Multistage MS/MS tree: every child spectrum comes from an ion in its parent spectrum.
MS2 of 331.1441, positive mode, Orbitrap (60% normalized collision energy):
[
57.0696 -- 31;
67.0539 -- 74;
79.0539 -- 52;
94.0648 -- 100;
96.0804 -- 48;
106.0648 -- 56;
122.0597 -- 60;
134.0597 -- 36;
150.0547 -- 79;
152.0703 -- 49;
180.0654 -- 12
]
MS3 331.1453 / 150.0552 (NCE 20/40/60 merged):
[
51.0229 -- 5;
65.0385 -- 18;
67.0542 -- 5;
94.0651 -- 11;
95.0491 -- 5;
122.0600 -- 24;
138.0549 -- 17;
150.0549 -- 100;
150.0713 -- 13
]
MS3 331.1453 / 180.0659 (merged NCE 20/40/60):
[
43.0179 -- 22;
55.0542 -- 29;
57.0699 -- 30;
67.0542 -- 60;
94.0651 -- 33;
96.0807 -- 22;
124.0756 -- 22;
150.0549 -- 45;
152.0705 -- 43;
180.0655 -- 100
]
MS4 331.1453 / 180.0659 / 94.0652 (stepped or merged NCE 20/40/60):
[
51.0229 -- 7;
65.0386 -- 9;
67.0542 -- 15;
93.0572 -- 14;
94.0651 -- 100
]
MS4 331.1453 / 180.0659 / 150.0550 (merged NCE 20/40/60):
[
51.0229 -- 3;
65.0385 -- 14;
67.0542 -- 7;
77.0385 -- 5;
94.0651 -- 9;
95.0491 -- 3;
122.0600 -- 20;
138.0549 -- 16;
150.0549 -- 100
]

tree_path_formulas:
C18H20FN2O3+, minus C10H12FNO gives C8H8NO2+
C18H20FN2O3+, minus C9H10FN gives C9H10NO3+, minus C3H2O3 gives C6H8N+
C18H20FN2O3+, minus C9H10FN gives C9H10NO3+, minus CH2O gives C8H8NO2+
{"adduct": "[M+H]+", "formula": "C18H19FN2O3", "smiles": "O=C(c1coc(C2CCOCC2)n1)N1CCCc2ccc(F)cc21"}
